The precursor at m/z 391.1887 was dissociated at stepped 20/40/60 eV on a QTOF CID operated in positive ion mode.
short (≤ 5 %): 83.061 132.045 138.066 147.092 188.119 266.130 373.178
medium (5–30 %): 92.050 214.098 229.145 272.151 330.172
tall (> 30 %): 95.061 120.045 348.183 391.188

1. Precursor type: [M+H]+
2. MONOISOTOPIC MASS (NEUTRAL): 390.1804
3. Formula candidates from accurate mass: C21H22N6O2 (+2.6 ppm), C23H28F2OS (-3.8 ppm), C12H25F3N6O5 (-6.2 ppm), C15H33ClFN2O4P (-9.3 ppm); 103 CHNOPSFCl formulas within 10 ppm
4. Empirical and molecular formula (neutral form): C21H22N6O2
5. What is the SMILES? Cn1ccnc1CNc1ccc(C(=O)Nc2ccc3c(c2)N(C(N)=O)CC3)cc1
6. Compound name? 6-(4-{[(1-methyl-1H-imidazol-2-yl)methyl]amino}benzamido)-2,3-dihydro-1H-indole-1-carboxamide
